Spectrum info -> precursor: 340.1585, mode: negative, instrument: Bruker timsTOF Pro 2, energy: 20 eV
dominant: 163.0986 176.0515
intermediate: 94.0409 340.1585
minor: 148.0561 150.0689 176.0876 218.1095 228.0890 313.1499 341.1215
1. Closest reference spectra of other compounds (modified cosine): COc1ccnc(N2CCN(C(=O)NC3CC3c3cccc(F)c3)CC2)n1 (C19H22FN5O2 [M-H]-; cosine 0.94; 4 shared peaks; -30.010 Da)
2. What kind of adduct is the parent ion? [M-H]-
3. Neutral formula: C18H20FN5O
4. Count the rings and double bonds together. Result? 11
5. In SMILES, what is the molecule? O=C(NC1CC1c1ccc(F)cc1)N1CCN(c2cnccn2)CC1
6. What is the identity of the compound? N-[(1R,2S)-2-(4-fluorophenyl)cyclopropyl]-4-(pyrazin-2-yl)piperazine-1-carboxamide
